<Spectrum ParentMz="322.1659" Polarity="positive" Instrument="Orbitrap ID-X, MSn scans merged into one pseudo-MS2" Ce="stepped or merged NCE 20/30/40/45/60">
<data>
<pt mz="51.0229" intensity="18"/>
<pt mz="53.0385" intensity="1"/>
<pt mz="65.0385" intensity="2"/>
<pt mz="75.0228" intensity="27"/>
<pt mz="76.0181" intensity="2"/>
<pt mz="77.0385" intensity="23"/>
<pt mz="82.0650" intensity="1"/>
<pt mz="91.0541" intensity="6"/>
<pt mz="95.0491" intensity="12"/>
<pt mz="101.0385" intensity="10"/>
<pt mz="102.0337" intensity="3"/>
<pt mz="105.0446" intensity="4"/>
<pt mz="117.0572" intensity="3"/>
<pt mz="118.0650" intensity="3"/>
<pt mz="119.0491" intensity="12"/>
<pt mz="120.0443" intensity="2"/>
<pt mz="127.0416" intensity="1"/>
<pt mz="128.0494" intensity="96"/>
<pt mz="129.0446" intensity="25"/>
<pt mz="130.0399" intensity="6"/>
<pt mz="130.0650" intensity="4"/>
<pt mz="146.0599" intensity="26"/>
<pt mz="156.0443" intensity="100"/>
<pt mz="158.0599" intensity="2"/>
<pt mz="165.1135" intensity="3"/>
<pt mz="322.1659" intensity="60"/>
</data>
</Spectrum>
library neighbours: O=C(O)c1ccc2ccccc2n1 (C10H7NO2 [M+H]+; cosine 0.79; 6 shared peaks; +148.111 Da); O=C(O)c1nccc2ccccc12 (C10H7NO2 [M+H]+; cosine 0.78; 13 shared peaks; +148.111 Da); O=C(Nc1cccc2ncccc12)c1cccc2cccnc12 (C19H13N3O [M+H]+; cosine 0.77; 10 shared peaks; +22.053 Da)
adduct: [M+H]+
candidate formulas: C18H27NS2 (+0.4 ppm), C18H19N5O (-1.0 ppm), C12H24ClF4N3 (-2.7 ppm), C13H19F4N5 (+3.0 ppm); 12 CHNOPSFCl formulas within 5 ppm
formula: C18H19N5O
smiles: Cc1nc(C2CCN(C(=O)c3ccc4ncccc4c3)CC2)n[nH]1
name: 6-[4-(5-METHYL-4H-1,2,4-TRIAZOL-3-YL)PIPERIDINE-1-CARBONYL]QUINOLINE
